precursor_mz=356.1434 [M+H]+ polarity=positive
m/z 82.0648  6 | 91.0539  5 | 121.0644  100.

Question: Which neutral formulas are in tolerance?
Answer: C14H24F2NO5P (+0.3 ppm), C19H21N3O2S (+1.9 ppm), C16H19F6NO (-2.7 ppm); 33 CHNOPSFCl formulas within 5 ppm
Question: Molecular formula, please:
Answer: C19H21N3O2S
Question: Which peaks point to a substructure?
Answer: 91.0539 = benzyl/tropylium
Question: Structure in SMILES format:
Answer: COc1cccc(CN2CCC(c3nnc(-c4ccsc4)o3)CC2)c1
Question: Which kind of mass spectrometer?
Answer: Orbitrap ID-X
Question: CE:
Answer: 45% (normalized)
